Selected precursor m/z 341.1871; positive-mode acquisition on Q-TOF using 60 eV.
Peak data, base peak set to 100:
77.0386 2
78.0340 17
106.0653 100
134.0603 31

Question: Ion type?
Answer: [M+H]+
Question: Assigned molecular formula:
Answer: C20H24N2O3
Question: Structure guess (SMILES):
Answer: COc1cc2c(cc1OC)CCN(C(=O)CCc1ccccn1)CC2
